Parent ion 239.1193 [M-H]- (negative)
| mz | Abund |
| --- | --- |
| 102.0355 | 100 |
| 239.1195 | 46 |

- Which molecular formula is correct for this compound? C15H16N2O
- Please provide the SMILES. N#Cc1cccc(C(=O)NC(C2CC2)C2CC2)c1
- What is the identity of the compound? 3-cyano-N-(dicyclopropylmethyl)benzamide
- Instrument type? Bruker timsTOF Pro 2
- CE: 20 eV
- Collision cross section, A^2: 159.7
